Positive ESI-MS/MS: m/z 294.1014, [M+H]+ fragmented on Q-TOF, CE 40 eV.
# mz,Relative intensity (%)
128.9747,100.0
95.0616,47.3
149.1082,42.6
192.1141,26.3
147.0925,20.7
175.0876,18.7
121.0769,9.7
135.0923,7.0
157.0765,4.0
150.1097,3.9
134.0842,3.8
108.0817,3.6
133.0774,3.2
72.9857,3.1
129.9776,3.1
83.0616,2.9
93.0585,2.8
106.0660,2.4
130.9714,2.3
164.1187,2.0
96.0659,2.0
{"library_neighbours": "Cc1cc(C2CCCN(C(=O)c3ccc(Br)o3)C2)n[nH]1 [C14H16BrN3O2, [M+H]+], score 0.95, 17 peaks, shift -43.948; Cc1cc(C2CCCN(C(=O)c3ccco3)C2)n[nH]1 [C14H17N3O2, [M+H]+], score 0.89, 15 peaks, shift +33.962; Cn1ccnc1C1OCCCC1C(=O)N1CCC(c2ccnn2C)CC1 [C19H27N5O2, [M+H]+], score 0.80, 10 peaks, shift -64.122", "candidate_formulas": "C13H21Cl2NO2 (-2.8 ppm), C14H16ClN3O2 (+3.5 ppm), C15H11N5O2 (+9.7 ppm); 37 CHNOPSFCl formulas within 10 ppm", "formula": "C14H16ClN3O2", "name": "1-(5-chlorofuran-2-carbonyl)-3-(5-methyl-1H-pyrazol-3-yl)piperidine", "smiles": "c1(C2CCCN(C(=O)c3ccc(Cl)o3)C2)cc(C)[nH]n1"}
